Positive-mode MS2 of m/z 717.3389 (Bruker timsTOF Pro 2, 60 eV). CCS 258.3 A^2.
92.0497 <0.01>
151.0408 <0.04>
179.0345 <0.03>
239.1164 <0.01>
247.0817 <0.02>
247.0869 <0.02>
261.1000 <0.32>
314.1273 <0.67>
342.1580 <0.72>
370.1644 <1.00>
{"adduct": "[2M+Na]+", "formula": "C20H21N5O", "fragments": "370.1644 C20H21N5NaO+, 261.1000 C15H14N2NaO+", "smiles": "O=C(c1cccc2cccnc12)N1CCCC1Cn1cc(C2CC2)nn1", "name": "8-[(2S)-2-[(4-cyclopropyl-1H-1,2,3-triazol-1-yl)methyl]pyrrolidine-1-carbonyl]quinoline"}
